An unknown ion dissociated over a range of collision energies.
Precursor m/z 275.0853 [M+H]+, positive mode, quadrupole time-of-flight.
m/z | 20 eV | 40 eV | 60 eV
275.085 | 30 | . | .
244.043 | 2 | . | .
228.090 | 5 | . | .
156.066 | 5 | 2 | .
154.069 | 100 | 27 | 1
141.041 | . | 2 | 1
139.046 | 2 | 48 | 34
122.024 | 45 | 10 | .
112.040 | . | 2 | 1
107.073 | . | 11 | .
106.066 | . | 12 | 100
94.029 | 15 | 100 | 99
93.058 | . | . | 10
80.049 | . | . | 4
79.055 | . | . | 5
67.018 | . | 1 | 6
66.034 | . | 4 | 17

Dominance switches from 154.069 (C8H12NS+) to 106.066 (C7H8N+) across the collision energy range.
{"fragments": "154.069 C8H12NS+; 139.046 C7H9NS+; 122.024 C6H4NO2+; 107.073 C7H9N+; 106.066 C7H8N+; 94.029 C5H4NO+; 66.034 C4H4N+", "formula": "C14H14N2O2S", "smiles": "CSc1cccc(N(C)C(=O)c2ncccc2O)c1"}
